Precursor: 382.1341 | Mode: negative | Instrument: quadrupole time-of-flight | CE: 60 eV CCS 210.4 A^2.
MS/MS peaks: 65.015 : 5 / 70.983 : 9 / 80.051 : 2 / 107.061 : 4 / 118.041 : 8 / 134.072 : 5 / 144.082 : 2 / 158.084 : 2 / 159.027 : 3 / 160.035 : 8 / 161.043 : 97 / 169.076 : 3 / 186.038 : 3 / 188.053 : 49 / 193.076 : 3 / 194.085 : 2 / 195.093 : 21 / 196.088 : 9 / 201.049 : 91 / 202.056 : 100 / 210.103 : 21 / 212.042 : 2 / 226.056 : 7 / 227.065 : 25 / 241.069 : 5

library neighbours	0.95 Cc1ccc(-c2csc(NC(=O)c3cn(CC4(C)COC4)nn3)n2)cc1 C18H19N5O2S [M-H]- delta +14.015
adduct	[M-H]-
neutral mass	383.1416
candidate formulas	C11H22F5N5O2S (-0.2 ppm), C19H21N5O2S (-0.6 ppm), C17H20F3N5S (+5.8 ppm); 100 CHNOPSFCl formulas within 10 ppm
formula	C19H21N5O2S
precursor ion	C19H20N5O2S-
fragments	202.056 C11H10N2S-; 201.049 C11H9N2S-; 188.053 C11H10NS-; 186.038 C11H8NS-; 134.072 C7H8N3-; 118.041 C6H4N3-; 107.061 C6H7N2-; 65.015 C3HN2-
smiles	Cc1ccc(-c2csc(NC(=O)c3cn(CC4(C)COC4)nn3)n2)cc1C
